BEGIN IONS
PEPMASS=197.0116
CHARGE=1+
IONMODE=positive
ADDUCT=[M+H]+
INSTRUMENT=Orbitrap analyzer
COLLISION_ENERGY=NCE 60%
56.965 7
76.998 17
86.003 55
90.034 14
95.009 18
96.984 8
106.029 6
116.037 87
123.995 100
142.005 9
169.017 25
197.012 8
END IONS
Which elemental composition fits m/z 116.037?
C7H4N2+
Anyone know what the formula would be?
C8H5ClN2O2
DBE:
7
Elucidated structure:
O=C(O)c1cc2c(Cl)cccn2n1
